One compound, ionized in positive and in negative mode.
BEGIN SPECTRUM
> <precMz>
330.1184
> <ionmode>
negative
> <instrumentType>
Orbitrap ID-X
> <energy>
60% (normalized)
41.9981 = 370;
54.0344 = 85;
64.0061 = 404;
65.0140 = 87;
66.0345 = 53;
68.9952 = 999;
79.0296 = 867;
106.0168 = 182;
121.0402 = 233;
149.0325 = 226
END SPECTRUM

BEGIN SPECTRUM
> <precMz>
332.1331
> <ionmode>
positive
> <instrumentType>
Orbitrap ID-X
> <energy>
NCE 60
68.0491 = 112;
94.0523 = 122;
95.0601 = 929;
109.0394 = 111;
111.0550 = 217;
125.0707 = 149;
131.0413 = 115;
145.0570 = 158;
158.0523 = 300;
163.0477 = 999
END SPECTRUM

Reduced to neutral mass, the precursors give 331.1257 from 330.1184 as [M-H]-; 331.1258 from 332.1331 as [M+H]+.
Which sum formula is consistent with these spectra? C13H16F3N5O2
Major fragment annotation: from the [M-H]- precursor, 121.0402 C6H5N2O-, 79.0296 C4H3N2-, 68.9952 CF3-, 64.0061 C3N2-, 41.9981 CNO-
What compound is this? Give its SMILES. COC(C(=O)NCc1cc(C(F)(F)F)nn1C)c1cnn(C)c1
